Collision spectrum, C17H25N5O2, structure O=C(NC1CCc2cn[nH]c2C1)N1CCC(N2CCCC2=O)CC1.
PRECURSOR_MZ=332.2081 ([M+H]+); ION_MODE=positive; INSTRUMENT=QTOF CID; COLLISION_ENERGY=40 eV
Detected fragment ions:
#Mass|I|label
84.0815|31|C5H10N+
86.0606|19|C4H8NO+
96.0813|5|C6H10N+
121.0767|17|C7H9N2+
124.0762|56|C7H10NO+
152.1077|38|C9H14NO+
164.0827|6|C8H10N3O+
167.0822|32|C8H11N2O2+
169.1342|71|C9H17N2O+
195.1134|100|C10H15N2O2+
